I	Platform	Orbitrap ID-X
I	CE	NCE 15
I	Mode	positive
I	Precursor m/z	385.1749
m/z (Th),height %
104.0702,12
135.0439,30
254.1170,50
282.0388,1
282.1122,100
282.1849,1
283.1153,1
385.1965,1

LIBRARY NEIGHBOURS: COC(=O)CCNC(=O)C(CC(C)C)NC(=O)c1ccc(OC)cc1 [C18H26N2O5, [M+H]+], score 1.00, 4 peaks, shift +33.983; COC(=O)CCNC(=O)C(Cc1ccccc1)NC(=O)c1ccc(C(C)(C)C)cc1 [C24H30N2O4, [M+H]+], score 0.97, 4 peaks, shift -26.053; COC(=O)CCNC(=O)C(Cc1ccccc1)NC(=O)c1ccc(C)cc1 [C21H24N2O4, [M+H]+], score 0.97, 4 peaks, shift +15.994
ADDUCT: [M+H]+
FORMULA: C21H24N2O5
PRECURSOR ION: C21H25N2O5+
FRAGMENTS: 282.1122 C17H16NO3+, 254.1170 C16H16NO2+, 135.0439 C8H7O2+, 104.0702 C4H10NO2+
DIAGNOSTIC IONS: 135.0439 = methylenedioxybenzyl or methoxybenzoyl
RDBE: 11
SMILES: COC(=O)CCNC(=O)C(Cc1ccccc1)NC(=O)c1ccc(OC)cc1
